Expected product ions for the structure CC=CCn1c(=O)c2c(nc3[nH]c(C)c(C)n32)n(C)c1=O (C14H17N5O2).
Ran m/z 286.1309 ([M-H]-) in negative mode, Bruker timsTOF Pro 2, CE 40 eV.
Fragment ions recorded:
strong (>30%): 120.0575 159.0684 161.0835 188.0706 189.0785 216.0536 [C9H6N5O2-] 231.0764 [C10H9N5O2-]
medium (5-30%): 134.0725 160.0753 161.0592 187.0622 286.1329 [C14H16N5O2-]
